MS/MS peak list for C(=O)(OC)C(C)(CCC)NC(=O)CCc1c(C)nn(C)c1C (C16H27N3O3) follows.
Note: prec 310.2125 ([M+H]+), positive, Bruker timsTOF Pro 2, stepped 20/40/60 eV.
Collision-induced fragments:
```
    123.0927=100 "C7H11N2+"
    310.2132=41 "C16H28N3O3+"
    165.1031=23 "C9H13N2O+"
    86.0968=8 "C5H12N+"
    146.1181=5 "C7H16NO2+"
    250.1911=5 "C14H24N3O+"
    111.0923=3 "C6H11N2+"
    137.1082=3 "C8H13N2+"
```
CCS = 172.6
